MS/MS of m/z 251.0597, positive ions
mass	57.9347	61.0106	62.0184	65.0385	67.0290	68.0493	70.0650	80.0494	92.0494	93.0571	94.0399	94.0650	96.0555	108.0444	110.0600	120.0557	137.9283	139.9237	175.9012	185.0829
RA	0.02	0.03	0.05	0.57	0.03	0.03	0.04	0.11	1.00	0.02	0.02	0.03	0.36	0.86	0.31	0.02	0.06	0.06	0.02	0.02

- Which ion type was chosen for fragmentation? [M+H]+
- Formulas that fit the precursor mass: C10H10N4O2S (-0.1 ppm), C8H4F2N8 (-1.1 ppm), C8H12FN2O4P (+2.2 ppm), C5H13F3N4S2 (-3.8 ppm); 14 CHNOPSFCl formulas within 5 ppm
- Which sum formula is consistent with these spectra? C10H10N4O2S
- Peak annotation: 96.0555 C4H6N3+; 92.0494 C6H6N+
- Proposed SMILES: Nc1ccc(S(=O)(=O)Nc2ncccn2)cc1
- Which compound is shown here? sulfadiazine
- MS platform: Orbitrap ID-X
- Collision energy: NCE 60
